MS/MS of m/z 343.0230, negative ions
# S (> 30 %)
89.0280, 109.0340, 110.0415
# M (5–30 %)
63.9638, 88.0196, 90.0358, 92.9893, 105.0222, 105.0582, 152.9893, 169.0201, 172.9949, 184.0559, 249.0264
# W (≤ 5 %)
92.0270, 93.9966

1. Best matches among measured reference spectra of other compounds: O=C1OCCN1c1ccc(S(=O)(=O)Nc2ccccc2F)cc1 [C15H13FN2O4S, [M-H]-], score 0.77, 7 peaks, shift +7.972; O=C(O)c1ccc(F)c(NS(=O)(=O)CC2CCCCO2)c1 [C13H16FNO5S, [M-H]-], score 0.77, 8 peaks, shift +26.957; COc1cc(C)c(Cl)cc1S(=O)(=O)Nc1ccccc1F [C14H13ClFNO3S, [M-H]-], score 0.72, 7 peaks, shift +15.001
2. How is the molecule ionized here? [M-H]-
3. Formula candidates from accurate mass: C13H13FN2O4S2 (+0.6 ppm), C8H14ClFN6O2S2 (+3.1 ppm), C11H12F3O7P (+8.7 ppm); 138 CHNOPSFCl formulas within 10 ppm
4. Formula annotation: C13H13FN2O4S2
5. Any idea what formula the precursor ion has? C13H12FN2O4S2-
6. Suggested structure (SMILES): CNS(=O)(=O)c1cccc(S(=O)(=O)Nc2ccccc2F)c1
7. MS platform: Bruker timsTOF Pro 2
8. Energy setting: 60 eV
9. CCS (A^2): 166.4
